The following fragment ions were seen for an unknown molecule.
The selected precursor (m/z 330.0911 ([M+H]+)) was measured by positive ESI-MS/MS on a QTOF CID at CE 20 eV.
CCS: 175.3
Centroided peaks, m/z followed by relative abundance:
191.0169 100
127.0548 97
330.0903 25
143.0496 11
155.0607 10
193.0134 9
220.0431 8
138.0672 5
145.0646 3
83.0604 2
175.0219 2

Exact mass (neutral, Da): 329.0834
Formula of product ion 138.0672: C6H8N3O+
Loss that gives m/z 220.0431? C5H6N2O
What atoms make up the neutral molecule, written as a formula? C16H15N3O3S
Double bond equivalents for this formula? 11
Groups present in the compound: sulfonamide; benzene ring
SMILES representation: O=S(=O)(NCc1nc(C2CC2)no1)c1cccc2ccccc12
